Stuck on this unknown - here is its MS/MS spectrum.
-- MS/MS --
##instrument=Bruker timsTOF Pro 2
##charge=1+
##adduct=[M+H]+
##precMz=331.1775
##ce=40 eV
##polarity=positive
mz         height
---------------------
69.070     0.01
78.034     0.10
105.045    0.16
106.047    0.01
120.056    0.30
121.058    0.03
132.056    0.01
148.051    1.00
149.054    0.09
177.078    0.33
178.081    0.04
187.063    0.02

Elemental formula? C17H22N4O3. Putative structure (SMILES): CCC(OC1CCCC1)C(=O)NCc1nc(-c2ccccn2)no1. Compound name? 2-(cyclopentyloxy)-N-{[3-(pyridin-2-yl)-1,2,4-oxadiazol-5-yl]methyl}butanamide.
